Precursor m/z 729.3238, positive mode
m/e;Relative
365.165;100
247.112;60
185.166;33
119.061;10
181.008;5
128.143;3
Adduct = [2M+H]+
Formula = C17H24N4O3S
Fragments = 185.166 C10H21N2O+, 119.061 C7H7N2+
Groups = amide, sulfonamide, pyridine, piperidine
Smiles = CCCC1CCCN(C(=O)CNS(=O)(=O)c2c[nH]c3ncccc23)C1
Instrument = Bruker timsTOF Pro 2
Collision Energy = stepped 20/40/60 eV
Ccs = 266.9
